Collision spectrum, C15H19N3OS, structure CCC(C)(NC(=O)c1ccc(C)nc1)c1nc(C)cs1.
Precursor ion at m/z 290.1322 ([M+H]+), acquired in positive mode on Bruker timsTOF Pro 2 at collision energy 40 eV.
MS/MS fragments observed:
m/z                Relative intensity Annotation
112.0220           16
113.0294           7
120.0455           3                  C7H6NO+
126.0378           5                  C6H8NS+
137.0717           3                  C7H9N2O+
138.0378           3                  C7H8NS+
139.0456           23                 C7H9NS+
154.0690           100                C8H12NS+
CCS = 170.1
